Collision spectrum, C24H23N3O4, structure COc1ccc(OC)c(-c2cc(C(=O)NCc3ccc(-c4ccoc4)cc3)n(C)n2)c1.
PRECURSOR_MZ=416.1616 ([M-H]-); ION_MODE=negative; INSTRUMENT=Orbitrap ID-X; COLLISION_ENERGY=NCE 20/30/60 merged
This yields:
MAJOR: 54.034	170.060 [C11H8NO-]	217.097 [C12H13N2O2-]	416.161 [C24H22N3O4-]. MODERATE: 190.050	198.055 [C12H8NO2-]	261.088.
